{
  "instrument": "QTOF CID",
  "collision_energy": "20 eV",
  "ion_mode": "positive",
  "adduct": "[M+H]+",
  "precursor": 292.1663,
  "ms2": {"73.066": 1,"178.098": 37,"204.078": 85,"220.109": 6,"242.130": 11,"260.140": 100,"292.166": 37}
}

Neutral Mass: 291.1583
Candidate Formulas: C15H21N3O3 (+2.5 ppm), C13H23F2N3S (+3.3 ppm), C9H22N7O2P (+6.1 ppm); 15 CHNOPSFCl formulas within 10 ppm
Formula: C15H21N3O3
Smiles: COC(C)(C)CC(=O)Nc1ccc(N2CCCC2=O)cn1
